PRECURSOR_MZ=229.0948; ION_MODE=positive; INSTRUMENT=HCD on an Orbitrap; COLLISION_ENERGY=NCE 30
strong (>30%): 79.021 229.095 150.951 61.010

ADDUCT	[M+Na]+
FORMULA	C11H14N2O2
RDBE	6
